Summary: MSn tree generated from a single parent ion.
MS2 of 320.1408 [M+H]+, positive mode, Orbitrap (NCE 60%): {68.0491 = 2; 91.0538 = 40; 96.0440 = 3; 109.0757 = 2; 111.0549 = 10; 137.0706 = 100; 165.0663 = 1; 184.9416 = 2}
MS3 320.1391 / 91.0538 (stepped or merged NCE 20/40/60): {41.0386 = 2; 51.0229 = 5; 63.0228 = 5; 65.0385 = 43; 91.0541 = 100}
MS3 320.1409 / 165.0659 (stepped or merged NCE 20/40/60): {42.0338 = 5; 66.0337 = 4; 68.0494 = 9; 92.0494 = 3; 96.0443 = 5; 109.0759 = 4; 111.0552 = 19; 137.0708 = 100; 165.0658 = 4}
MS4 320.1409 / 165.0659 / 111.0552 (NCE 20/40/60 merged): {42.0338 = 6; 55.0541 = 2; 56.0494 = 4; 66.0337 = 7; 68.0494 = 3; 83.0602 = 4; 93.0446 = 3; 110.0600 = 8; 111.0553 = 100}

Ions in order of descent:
C16H19FN3O3+, minus C9H12FN3O3 gives C7H7+
C16H19FN3O3+, minus C8H10FNO gives C8H9N2O2+, minus C3H2O gives C5H7N2O+
Q: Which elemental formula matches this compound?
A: C16H18FN3O3
Q: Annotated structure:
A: Cc1ccc(=O)n(C(C)C(=O)NCCOc2ccc(F)cc2)n1
